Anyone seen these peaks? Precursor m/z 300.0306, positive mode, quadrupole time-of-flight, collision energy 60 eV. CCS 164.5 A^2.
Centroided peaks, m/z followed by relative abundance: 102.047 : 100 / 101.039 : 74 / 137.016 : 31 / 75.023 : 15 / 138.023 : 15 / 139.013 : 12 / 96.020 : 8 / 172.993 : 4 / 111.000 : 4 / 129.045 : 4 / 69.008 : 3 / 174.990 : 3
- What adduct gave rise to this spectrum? [M+H]+
- Anyone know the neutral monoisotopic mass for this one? 299.0228
- Calculated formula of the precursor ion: C12H12Cl2N3O2+
- Fragmentation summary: 172.993 C8H7Cl2+, 138.023 C8H7Cl+, 137.016 C8H6Cl+, 111.000 C6H4Cl+, 102.047 C8H6+, 101.039 C8H5+, 96.020 C3H2N3O+, 75.023 C6H3+
- m/z 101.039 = C8H5+
- To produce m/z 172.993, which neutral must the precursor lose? C4H5N3O2
- Provide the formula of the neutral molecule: C12H11Cl2N3O2
- Rings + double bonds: 8
- Groups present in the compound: ester, methoxy, benzene ring, aryl chloride
- Compound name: methyl 1-[2-(3,5-dichlorophenyl)ethyl]-1H-1,2,4-triazole-3-carboxylate
- Structure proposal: COC(=O)c1ncn(CCc2cc(Cl)cc(Cl)c2)n1
